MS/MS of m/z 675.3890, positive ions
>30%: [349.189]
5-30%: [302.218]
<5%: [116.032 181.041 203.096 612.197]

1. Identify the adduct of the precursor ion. [2M+Na]+
2. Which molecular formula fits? C20H26N2O2
3. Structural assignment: Cc1noc(C)c1CC(=O)N(CC1CCC1)C(C)c1ccccc1
4. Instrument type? Bruker timsTOF Pro 2
5. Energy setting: 60 eV
6. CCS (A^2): 255.5
